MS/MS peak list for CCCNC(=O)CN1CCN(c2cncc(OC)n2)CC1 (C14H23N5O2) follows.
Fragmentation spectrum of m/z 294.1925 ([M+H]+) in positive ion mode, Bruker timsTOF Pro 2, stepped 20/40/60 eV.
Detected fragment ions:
70.065:3
82.065:9
98.084:7
108.069:10
109.040:8
109.066:5
134.071:2
135.079:2
137.059:12
150.066:4
152.082:21
163.074:12
164.081:11
176.082:3
177.078:12
178.096:19
191.093:3
192.101:29
207.125:100
294.193:60
CCS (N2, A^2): 177.6
